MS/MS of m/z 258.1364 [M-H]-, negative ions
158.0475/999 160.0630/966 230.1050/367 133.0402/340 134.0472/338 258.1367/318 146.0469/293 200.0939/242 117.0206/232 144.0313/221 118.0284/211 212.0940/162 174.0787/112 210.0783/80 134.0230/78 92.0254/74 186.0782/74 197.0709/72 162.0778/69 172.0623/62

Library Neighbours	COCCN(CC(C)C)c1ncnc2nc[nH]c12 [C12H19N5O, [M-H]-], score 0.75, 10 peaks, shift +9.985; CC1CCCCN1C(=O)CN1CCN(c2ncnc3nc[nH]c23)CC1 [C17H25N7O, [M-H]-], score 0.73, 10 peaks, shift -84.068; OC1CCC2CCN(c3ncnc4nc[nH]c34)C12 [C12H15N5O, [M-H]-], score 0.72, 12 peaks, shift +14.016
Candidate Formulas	C13H17N5O (+1.4 ppm), C10H18FN5O2 (-3.0 ppm), C11H22N3O2P (-5.0 ppm), C12H22ClN3O (-5.6 ppm), C8H17F4N5 (+6.4 ppm); 8 CHNOPSFCl formulas within 10 ppm
Formula	C13H17N5O
Smiles	c1nc(N2CCOCC3(CCC3)C2)c2[nH]cnc2n1
Instrument	Bruker timsTOF Pro 2
Collision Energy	40 eV
Ccs	160.0
